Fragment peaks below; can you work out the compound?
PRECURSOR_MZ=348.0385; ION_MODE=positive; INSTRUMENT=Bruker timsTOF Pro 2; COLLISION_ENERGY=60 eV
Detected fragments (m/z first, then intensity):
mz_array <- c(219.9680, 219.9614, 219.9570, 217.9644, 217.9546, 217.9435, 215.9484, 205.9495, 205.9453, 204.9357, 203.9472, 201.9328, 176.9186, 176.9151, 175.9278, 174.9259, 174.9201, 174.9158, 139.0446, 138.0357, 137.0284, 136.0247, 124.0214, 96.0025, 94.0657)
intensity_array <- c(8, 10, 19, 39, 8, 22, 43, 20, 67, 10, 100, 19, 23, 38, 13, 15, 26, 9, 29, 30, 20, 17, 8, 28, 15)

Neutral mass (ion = [M+H]+): 348.0385 - 1.0073 = 347.0312 Da.
Elemental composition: C12H18BrN3O2S, +2.6 ppm, RDBE 5.
The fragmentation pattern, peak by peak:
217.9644 C7H9BrNS+, loss of C5H10N2O2
215.9484 C7H7BrNS+, loss of C5H12N2O2
203.9472 C6H7BrNS+, loss of C6H12N2O2
174.9201 C5H4BrS+, loss of C7H15N3O2
139.0446 C7H9NS+, loss of C5H10BrN2O2
138.0357 C7H8NS+, loss of C5H11BrN2O2
137.0284 C7H7NS+, loss of C5H12BrN2O2
Best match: CNC(=O)CN(C)C(=O)C(c1cc(Br)cs1)N(C)C [C12H18BrN3O2S]
